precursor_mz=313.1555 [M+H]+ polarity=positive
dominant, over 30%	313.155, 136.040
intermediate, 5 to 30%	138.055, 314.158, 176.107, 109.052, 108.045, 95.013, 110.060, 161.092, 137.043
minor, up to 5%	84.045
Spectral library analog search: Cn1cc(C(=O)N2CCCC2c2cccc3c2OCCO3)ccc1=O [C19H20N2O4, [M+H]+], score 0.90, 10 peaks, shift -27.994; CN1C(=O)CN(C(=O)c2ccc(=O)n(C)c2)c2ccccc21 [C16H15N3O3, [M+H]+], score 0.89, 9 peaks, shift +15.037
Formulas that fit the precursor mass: C10H22ClFN6O2 (+1.7 ppm), C18H20N2O3 (+2.7 ppm), C13H26F2N2S2 (-7.4 ppm); 36 CHNOPSFCl formulas within 10 ppm
What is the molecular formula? C18H20N2O3
Major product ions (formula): 176.107 C11H14NO+; 138.055 C7H8NO2+; 136.040 C7H6NO2+
Enter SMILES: COc1cccc(C2CCCN2C(=O)c2ccc(=O)n(C)c2)c1
Instrument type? Bruker timsTOF Pro 2
Energy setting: stepped 20/40/60 eV
Collision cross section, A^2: 173.0
